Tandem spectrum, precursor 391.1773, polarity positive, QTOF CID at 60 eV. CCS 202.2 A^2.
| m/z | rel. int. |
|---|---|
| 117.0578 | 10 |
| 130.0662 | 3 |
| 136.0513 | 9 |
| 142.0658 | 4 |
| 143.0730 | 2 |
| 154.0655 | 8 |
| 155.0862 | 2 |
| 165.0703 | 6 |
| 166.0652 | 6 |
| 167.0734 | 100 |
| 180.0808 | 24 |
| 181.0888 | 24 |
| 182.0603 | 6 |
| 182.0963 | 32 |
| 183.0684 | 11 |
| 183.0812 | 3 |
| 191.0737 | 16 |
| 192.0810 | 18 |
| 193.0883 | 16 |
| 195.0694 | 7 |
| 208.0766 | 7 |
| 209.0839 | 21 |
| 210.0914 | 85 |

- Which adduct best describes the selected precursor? [M+H]+
- Chemical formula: C22H22N4O3
- What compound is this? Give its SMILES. CCN(C(=O)c1cc2n(n1)CCO2)C(c1cccnc1)c1ccc2c(c1)CCO2
